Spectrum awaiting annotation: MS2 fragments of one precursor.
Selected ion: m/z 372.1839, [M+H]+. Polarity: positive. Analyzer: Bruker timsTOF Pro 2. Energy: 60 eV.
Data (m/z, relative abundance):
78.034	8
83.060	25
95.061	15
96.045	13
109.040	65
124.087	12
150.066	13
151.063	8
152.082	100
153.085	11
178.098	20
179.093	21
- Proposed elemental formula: C19H22FN5O2
- Assigned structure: COc1ccnc(N2CCN(C(=O)NC3CC3c3cccc(F)c3)CC2)n1
